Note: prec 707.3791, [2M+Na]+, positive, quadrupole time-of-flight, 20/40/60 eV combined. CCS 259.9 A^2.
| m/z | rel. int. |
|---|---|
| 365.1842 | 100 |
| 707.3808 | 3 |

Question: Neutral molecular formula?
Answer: C20H26N2O3
Question: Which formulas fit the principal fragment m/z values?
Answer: 365.1842 C20H26N2NaO3+
